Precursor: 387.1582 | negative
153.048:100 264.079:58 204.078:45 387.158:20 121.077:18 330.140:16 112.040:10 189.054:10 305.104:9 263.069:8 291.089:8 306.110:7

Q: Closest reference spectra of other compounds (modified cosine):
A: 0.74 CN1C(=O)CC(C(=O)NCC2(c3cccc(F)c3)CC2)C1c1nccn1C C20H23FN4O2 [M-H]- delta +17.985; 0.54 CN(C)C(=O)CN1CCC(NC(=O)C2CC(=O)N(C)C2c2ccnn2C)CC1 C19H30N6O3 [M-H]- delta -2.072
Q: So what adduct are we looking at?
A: [M-H]-
Q: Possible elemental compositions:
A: C10H22F6N6O3 (-0.7 ppm), C12H29ClN6O4S (-1.2 ppm), C20H25ClN4O2 (-2.9 ppm), C15H31Cl2FN4S (+6.2 ppm), C17H28ClF3O4 (+6.8 ppm); 108 CHNOPSFCl formulas within 10 ppm
Q: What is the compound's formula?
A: C20H25ClN4O2
Q: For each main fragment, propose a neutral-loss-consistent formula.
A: 264.079 C14H15ClNO2-, 204.078 C10H10N3O2-, 153.048 C9H10Cl-
Q: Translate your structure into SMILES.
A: CN1C(=O)CC(C(=O)NCC(C)(C)c2cccc(Cl)c2)C1c1nccn1C
Q: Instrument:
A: Bruker timsTOF Pro 2
Q: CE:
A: 40 eV
Q: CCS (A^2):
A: 196.5
